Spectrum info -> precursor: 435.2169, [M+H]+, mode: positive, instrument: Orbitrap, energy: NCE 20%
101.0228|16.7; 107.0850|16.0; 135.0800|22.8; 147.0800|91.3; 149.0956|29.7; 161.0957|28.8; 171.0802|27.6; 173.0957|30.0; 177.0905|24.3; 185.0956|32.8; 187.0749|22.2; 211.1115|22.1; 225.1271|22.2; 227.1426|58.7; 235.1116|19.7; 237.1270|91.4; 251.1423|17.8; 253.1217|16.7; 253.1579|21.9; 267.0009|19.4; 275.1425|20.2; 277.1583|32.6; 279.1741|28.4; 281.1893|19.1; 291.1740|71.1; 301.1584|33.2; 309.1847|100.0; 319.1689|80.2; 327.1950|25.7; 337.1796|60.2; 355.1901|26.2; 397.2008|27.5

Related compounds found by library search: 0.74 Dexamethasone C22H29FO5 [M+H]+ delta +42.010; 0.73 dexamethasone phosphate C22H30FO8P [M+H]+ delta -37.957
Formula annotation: C24H31FO6
Key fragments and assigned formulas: 337.1796 C22H25O3+, 319.1689 C22H23O2+, 309.1847 C21H25O2+, 237.1270 C17H17O+, 147.0800 C10H11O+
Which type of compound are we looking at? Lipids and lipid-like molecules > Steroids and steroid derivatives > Pregnane steroids
Identify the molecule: Dexamethasone acetate
Resolved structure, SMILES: CC(=O)OCC(=O)C1(O)C(C)CC2C3CCC4=CC(=O)C=CC4(C)C3(F)C(O)CC21C
